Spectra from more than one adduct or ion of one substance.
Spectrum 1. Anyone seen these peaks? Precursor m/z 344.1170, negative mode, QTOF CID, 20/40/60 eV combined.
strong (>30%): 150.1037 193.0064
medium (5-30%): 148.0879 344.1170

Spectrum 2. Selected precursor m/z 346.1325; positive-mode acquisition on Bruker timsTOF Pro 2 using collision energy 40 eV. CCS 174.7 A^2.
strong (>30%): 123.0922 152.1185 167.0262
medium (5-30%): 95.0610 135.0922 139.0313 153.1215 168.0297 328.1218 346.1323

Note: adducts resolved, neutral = 345.1243 from 344.1170 as [M-H]-, 345.1252 from 346.1325 as [M+H]+.
Formula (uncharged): C18H20ClN3O2
Identify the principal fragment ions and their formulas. from the [M+H]+ precursor, 167.0262 C9H8ClO+; 152.1185 C8H14N3+; 135.0922 C8H11N2+; 123.0922 C7H11N2+; 95.0610 C5H7N2+
Structure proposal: O=C(Cc1cc(Cl)cc2c1OCC2)N1CCCC(c2ncc[nH]2)C1
